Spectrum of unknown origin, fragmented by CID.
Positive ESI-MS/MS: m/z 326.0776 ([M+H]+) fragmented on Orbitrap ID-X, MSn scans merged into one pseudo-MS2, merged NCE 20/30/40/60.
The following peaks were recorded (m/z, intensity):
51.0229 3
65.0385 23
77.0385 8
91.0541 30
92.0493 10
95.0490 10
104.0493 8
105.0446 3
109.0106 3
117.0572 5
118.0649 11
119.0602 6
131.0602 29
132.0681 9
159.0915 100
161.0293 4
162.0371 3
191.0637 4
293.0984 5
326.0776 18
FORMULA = C17H15N3S2
SMILES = CCn1c(CSc2nc3ccccc3s2)nc2ccccc21
